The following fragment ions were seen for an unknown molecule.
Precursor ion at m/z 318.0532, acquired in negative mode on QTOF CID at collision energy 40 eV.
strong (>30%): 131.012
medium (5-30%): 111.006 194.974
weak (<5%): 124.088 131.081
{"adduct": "[M-H]-", "neutral_mass": "319.0602", "precursor_ion": "C12H11F3N3O2S-", "fragments": "194.974 C6H2F3O2S-; 131.012 C6H2F3-; 111.006 C6HF2-", "formula": "C12H12F3N3O2S", "rdbe": "7", "groups": "aniline nitrogen, sulfonamide, benzene ring, pyrazole, aryl fluoride", "name": "3,4,5-trifluoro-N-[3-(propan-2-yl)-1H-pyrazol-5-yl]benzene-1-sulfonamide", "smiles": "CC(C)c1cc(NS(=O)(=O)c2cc(F)c(F)c(F)c2)[nH]n1"}
